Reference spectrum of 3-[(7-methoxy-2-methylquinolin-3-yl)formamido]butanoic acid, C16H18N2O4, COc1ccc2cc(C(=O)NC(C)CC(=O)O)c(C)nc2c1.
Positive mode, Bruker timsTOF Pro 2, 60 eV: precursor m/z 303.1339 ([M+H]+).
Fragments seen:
mass/charge, Height, Ion
102.047, 152, 
115.055, 139, 
116.052, 74, 
128.050, 92, C9H6N+
129.058, 816, C9H7N+
131.074, 131, C9H9N+
140.051, 68, C10H6N+
141.058, 266, C10H7N+
143.074, 37, C10H9N+
145.066, 262, 
156.045, 90, C10H6NO+
157.053, 666, C10H7NO+
159.068, 43, C10H9NO+
171.069, 64, C11H9NO+
172.076, 999, C11H10NO+
200.070, 52, C12H10NO2+
Collision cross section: 173.0
